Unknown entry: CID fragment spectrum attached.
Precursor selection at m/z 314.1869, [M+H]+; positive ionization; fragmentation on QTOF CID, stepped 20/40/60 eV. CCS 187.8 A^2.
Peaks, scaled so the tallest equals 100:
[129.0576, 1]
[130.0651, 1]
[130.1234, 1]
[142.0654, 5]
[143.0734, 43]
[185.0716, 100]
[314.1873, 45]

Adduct [M+H]+ -> M = 314.1869 - 1.0073 = 313.1796 Da
Filtering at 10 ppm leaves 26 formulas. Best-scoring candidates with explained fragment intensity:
C10H25ClFN7O +1.0 ppm, 67%
C9H25FN7O2P +1.6 ppm, 68%
C18H23N3O2 +1.9 ppm, 99%
C13H24ClN7 +4.6 ppm, 66%
C11H20FN9O +6.8 ppm, 31%
C18H23N3O2 is favoured by the fragmentation data (+1.9 ppm; RDBE 9).
Sub-formulas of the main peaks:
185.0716 C11H9N2O+, loss of C7H15NO
143.0734 C10H9N+, loss of C8H15N2O2
142.0654 C10H8N+, loss of C8H16N2O2
Here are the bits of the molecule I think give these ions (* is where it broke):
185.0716 *C(=O)NCc1ccc2ncccc2c1
143.0734 *Cc1ccc2ncccc2c1
142.0654 *Cc1ccc2ncccc2c1
Solution: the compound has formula C18H23N3O2 and SMILES CCCC1CN(C(=O)NCc2ccc3ncccc3c2)CCO1.
